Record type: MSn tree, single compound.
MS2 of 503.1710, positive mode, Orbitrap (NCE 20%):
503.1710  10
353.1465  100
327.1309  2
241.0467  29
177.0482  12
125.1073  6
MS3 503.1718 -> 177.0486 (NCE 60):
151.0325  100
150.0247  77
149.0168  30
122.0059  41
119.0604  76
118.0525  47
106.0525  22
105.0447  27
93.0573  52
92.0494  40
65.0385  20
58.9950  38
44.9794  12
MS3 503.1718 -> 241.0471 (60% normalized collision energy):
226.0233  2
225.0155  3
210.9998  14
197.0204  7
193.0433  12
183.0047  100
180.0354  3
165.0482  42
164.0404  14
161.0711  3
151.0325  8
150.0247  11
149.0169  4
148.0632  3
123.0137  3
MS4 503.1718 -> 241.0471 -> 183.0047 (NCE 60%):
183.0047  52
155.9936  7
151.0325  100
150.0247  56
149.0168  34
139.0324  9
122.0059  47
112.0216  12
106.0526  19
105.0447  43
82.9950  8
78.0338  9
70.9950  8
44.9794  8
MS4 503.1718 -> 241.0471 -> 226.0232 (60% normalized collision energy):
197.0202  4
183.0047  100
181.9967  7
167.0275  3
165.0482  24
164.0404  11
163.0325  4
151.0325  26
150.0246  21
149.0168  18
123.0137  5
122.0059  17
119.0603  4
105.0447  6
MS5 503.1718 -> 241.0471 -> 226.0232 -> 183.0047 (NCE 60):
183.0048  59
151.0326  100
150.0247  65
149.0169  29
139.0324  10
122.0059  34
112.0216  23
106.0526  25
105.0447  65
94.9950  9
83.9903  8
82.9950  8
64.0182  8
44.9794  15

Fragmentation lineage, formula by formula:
C23H31N6OS3+ -(C14H22N4OS2)-> C9H9N2S+
C23H31N6OS3+ -(C13H18N4S)-> C10H13N2OS2+ -(C3H6O)-> C7H7N2S2+
C23H31N6OS3+ -(C13H18N4S)-> C10H13N2OS2+ -(CH3)-> C9H10N2OS2+ -(C2H3O)-> C7H7N2S2+
1. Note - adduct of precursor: [M+H]+
2. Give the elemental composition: C23H30N6OS3
3. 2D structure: CSc1cc(C)nc(SC)c1NC(=O)CN1CCN(CCSc2nc3ccccc3[nH]2)CC1
